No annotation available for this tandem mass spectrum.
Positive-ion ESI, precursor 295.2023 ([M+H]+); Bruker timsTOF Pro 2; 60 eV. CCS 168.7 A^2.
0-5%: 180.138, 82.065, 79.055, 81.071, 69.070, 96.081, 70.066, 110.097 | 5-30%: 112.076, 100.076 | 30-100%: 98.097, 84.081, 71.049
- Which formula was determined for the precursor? C16H27N2O3+
- Identify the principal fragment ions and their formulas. 98.097 C6H12N+, 84.081 C5H10N+, 71.049 C4H7O+
- Which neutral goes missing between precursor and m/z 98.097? C10H15NO3
- Telltale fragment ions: 84.081 = tetrahydropyridinium (piperidine type)
- Neutral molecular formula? C16H26N2O3
- Structural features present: amide; lactam; piperidine
- Structure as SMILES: O=C1CCCCN1CC1CCN(C(=O)C2CCCO2)CC1
